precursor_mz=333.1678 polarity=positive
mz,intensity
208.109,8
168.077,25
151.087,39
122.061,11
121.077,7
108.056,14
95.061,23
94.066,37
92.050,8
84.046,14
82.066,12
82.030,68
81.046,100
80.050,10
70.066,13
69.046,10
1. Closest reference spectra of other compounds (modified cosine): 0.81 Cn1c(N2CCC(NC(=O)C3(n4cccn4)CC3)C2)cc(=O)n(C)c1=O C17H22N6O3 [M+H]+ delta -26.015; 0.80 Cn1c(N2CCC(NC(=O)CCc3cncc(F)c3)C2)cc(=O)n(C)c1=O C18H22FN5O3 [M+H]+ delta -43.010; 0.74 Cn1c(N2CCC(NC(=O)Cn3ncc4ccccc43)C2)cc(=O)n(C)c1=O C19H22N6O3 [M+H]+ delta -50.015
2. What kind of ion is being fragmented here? [M+H]+
3. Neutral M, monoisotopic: 332.1597
4. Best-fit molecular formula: C15H20N6O3
5. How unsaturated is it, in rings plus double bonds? 9
6. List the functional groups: amide, pyrrolidine, pyrazole, pyrimidine
7. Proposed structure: Cn1c(N2CCC(NC(=O)Cn3cccn3)C2)cc(=O)n(C)c1=O
8. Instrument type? Bruker timsTOF Pro 2
9. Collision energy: 60 eV
10. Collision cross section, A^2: 171.0
